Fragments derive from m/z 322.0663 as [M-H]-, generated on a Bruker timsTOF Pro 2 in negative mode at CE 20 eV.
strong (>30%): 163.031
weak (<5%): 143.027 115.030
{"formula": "C14H14FN3O3S", "fragments": "163.031 C8H4FN2O-", "smiles": "O=C(NCc1noc(-c2ccccc2F)n1)C1(O)CCSC1", "name": "N-{[5-(2-fluorophenyl)-1,2,4-oxadiazol-3-yl]methyl}-3-hydroxythiolane-3-carboxamide"}
